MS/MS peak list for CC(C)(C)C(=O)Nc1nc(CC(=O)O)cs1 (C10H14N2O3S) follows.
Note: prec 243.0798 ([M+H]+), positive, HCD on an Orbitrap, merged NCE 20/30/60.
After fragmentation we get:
41.0385   5 (C3H5+), 57.0697   100 (C4H9+), 113.0165   16 (C4H5N2S+),
159.0222   4 (C5H7N2O2S+), 197.0744   77 (C9H13N2OS+), 243.0797   74 (C10H15N2O3S+)
